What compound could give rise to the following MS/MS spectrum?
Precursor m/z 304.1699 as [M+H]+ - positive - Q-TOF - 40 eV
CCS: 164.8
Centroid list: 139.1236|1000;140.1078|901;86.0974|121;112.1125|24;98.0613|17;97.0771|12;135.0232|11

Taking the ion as [M+H]+, the neutral mass is 304.1699 - 1.0073 = 303.1626 Da.
19 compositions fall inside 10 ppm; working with C13H25N3O3S (+3.2 ppm; RDBE 3).
Here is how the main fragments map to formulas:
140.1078 C8H14NO+, loss of C5H12N2O2S
139.1236 C8H15N2+, loss of C5H11NO3S
86.0974 C5H12N+, loss of C8H14N2O3S
Parts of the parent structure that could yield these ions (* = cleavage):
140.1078 *CCN1CCCCCC1=O
86.0974 *N1CCCCC1
These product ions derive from O=C1CCCCCN1CCNS(=O)(=O)N1CCCCC1, molecular formula C13H25N3O3S.
